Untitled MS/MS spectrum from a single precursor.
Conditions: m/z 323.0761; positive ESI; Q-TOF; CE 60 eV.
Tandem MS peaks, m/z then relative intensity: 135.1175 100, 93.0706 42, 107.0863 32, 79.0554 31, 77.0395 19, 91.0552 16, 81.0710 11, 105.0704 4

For [M+H]+ the neutral molecule weighs 323.0761 - 1.0073 = 322.0688.
Allowing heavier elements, C15H19BrN2O fits at +2.3 ppm (RDBE 7).
Fragments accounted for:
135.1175 C10H15+, loss of C5H5BrN2O
107.0863 C8H11+, loss of C7H9BrN2O
93.0706 C7H9+, loss of C8H11BrN2O
81.0710 C6H9+, loss of C9H11BrN2O
79.0554 C6H7+, loss of C9H13BrN2O
Cleaved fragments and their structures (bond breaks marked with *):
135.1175 *C12CC3CC(CC(C3)C1)C2
The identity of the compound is O=C(NC12CC3CC(CC(C3)C1)C2)c1cc(Br)c[nH]1, formula C15H19BrN2O.
